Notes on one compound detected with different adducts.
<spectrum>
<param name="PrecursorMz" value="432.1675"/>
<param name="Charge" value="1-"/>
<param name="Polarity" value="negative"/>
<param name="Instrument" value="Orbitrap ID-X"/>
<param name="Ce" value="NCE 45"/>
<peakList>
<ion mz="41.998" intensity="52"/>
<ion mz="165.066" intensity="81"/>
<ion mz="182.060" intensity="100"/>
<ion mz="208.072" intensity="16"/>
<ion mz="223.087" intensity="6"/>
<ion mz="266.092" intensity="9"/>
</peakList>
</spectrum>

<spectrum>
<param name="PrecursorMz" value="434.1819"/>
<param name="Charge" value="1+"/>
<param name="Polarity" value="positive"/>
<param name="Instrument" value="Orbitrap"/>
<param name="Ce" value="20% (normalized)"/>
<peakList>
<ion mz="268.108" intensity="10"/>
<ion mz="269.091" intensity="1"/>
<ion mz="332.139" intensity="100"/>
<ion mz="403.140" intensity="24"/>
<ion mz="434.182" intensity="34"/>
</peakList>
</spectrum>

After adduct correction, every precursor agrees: 433.1748 from 432.1675 as [M-H]-; 433.1746 from 434.1819 as [M+H]+.
Neutral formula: C23H23N5O4
Formula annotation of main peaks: from the [M-H]- precursor, 266.092 C15H12N3O2-; 223.087 C14H11N2O-; 165.066 C8H9N2O2-; 41.998 CNO-
Structure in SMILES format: Cc1ccc(-c2cc(C(=O)NCC3CCCC34NC(=O)NC4=O)c3c(C)noc3n2)cc1
